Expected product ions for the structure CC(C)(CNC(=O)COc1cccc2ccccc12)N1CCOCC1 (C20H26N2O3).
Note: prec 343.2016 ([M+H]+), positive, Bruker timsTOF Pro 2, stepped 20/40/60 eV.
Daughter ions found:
strong (>30%): 343.2022 [C20H27N2O3+] 157.0654 [C11H9O+] 256.1337 [C16H18NO2+] 88.0761 [C4H10NO+] 129.0703 [C10H9+]
medium (5-30%): 185.0601 [C12H9O2+] 127.0547 [C10H7+] 113.0840 [C6H11NO+] 72.0811 [C4H10N+] 128.0622 [C10H8+] 84.0812 [C5H10N+] 98.0604 [C5H8NO+] 71.0731 [C4H9N+] 144.0572 [C10H8O+]
weak (<5%): 70.0654 [C4H8N+] 128.1073 [C7H14NO+] 115.0546 [C9H7+]
CCS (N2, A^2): 182.1
